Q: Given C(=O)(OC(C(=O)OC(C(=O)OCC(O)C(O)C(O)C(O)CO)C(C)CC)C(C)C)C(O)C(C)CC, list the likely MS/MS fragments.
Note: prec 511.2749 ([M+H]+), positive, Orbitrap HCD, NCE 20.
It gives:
Large (>30%): 87.0805 [C5H11O+] 159.1381 [C9H19O2+] 215.1282 [C11H19O4+] 361.1859 [C17H29O8+]. Medium (5-30%): 129.0547 [C6H9O3+] 147.0653 [C6H11O4+] 165.0760 [C6H13O5+] 173.1540 [C10H21O2+] 229.1438 [C12H21O4+] 261.1335 [C12H21O6+] 279.1444 [C12H23O7+] 329.1964 [C17H29O6+].
